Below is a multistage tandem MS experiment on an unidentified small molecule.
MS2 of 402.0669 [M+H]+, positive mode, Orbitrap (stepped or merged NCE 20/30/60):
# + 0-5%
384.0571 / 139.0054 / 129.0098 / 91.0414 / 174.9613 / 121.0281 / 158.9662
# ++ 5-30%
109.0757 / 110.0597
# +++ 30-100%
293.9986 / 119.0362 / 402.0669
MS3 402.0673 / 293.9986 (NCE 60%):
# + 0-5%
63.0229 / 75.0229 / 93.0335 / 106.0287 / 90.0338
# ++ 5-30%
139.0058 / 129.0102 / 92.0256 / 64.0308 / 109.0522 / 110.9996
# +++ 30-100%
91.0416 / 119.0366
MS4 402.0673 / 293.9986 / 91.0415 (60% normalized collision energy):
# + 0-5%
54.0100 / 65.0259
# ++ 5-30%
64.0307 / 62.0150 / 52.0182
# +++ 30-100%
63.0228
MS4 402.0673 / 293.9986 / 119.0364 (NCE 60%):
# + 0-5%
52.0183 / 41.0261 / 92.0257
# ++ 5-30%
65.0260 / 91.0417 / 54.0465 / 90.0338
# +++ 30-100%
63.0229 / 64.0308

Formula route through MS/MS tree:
C19H17ClN3O3S+, minus C6H8N2 gives C13H9ClNO3S+, minus C7H4ClO3S gives C6H5N+
C19H17ClN3O3S+, minus C6H8N2 gives C13H9ClNO3S+, minus C6H4ClO2S gives C7H5NO+
{"formula": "C19H16ClN3O3S", "smiles": "O=C(NCc1ccccn1)c1ccc(NS(=O)(=O)c2cccc(Cl)c2)cc1"}
